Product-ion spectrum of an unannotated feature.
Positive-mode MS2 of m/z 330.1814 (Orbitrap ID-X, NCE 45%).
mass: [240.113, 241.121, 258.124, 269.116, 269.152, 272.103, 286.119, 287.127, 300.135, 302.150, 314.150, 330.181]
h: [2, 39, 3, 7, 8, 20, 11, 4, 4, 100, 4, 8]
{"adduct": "[M+H]+", "precursor_ion": "C18H24N3O3+", "formula": "C18H23N3O3", "smiles": "COc1cc(Nc2cc(C3CCC3)nc(C)n2)cc(OC)c1OC"}
